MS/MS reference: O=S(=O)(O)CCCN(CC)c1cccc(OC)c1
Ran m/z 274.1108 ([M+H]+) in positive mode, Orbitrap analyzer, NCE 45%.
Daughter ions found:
{274.111, 39} (C12H20NO4S+)
{246.080, 83} (C10H16NO4S+)
{245.072, 48} (C10H15NO4S+)
{164.107, 60} (C10H14NO+)
{152.107, 244} (C9H14NO+)
{151.099, 502} (C9H13NO+)
{150.091, 26} (C9H12NO+)
{137.084, 34} (C8H11NO+)
{136.076, 1000} (C8H10NO+)
{124.076, 164} (C7H10NO+)
{123.068, 130} (C7H9NO+)
{123.011, 105} (C3H7O3S+)
{59.049, 35}
